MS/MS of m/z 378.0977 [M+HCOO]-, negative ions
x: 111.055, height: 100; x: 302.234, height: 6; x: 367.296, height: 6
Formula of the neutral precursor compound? C15H16ClN5O2. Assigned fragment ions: 111.055 C5H7N2O-. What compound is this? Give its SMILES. CCn1cc(OC2CN(c3ncc(C#N)cc3Cl)CC2O)cn1. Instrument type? Bruker timsTOF Pro 2. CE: 40 eV. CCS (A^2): 202.1.
